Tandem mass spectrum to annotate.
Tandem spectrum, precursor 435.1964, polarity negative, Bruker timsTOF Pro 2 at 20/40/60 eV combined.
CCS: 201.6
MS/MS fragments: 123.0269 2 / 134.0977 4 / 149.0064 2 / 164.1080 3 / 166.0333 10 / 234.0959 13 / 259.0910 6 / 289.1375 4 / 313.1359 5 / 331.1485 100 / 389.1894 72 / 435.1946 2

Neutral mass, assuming [M+HCOO]-: 435.1964 - 44.9982 = 390.1982 Da.
We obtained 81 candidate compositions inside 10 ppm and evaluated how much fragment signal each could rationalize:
C14H30N8OS2 -0.5 ppm, 97%
C21H30N2O3S +1.2 ppm, 100%
C13H26N8O6 +1.7 ppm, 100%
C18H29ClF2N4O -4.1 ppm, 100%
Fragment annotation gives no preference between C21H30N2O3S and C13H26N8O6; C21H30N2O3S is the formula (+1.2 ppm, RDBE 8).
Interpreting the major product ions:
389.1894 C21H29N2O3S-, loss of formic acid from the adduct (CH2O2)
331.1485 C18H23N2O2S-, loss of C4H8O3
289.1375 C16H21N2OS-, loss of C6H10O4
259.0910 C14H15N2OS-, loss of C8H16O4
234.0959 C13H16NOS-, loss of C9H15NO4
166.0333 C8H8NOS-, loss of C14H23NO4
134.0977 C9H12N-, loss of C13H19NO5S
Annotated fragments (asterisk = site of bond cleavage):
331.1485 *CC(=O)NC1(C2CCN(C(=O)C3CC3c3ccsc3)CC2)CC1
289.1375 *NC1(C2CCN(C(=O)C3CC3c3ccsc3)CC2)CC1
234.0959 *C1CCN(C(=O)C2CC2c2ccsc2)CC1
166.0333 *N(*)C(=O)C1CC1c1ccsc1
ID: CC(C)(O)CC(=O)NC1(C2CCN(C(=O)C3CC3c3ccsc3)CC2)CC1  FORMULA: C21H30N2O3S
